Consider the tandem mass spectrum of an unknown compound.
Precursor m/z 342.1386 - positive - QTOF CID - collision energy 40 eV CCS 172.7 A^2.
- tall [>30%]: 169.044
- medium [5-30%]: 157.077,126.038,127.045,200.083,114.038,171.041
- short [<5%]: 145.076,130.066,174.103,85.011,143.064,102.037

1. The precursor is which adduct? [M+H]+
2. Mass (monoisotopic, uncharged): 341.1310
3. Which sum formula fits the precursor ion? C17H20N5OS+
4. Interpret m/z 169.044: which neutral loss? C10H11N3
5. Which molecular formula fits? C17H19N5OS
6. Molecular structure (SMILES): Cc1nc(C)c(CNC(=O)NCc2cnn(-c3ccccc3)c2)s1
